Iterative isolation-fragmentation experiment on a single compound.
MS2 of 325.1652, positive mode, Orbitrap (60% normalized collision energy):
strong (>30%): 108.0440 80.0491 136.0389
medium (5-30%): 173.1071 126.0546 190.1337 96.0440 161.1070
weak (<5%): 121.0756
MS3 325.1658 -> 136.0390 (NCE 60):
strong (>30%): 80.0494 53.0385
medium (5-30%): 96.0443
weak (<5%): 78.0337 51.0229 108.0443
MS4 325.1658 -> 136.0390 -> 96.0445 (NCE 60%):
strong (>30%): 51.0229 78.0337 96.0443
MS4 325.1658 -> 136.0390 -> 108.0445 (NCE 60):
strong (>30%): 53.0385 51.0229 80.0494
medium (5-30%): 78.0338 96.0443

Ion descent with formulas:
C18H21N4O2+ -(C11H15N3)-> C7H6NO2+ -(C2O)-> C5H6NO+
C18H21N4O2+ -(C11H15N3)-> C7H6NO2+ -(CO)-> C6H6NO+
{"adduct": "[M+H]+", "formula": "C18H20N4O2", "smiles": "O=C(Cn1ccccc1=O)N1Cc2ncccc2N2CCCC2C1"}
